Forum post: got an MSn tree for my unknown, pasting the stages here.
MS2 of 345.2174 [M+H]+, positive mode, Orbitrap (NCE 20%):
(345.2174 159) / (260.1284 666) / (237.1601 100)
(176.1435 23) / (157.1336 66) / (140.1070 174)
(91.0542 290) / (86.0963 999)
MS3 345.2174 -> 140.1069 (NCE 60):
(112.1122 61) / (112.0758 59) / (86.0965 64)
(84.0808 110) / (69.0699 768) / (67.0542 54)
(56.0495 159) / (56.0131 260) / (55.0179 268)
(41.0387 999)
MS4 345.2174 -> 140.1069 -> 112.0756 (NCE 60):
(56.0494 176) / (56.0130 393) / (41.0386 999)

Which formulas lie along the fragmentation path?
C20H29N2O3+ -(C12H15NO2)-> C8H14NO+ -(C2H4)-> C6H10NO+
formula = C20H28N2O3
smiles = O=C(NCCC(=O)N1CCCCC1)C1CC(OCc2ccccc2)C1
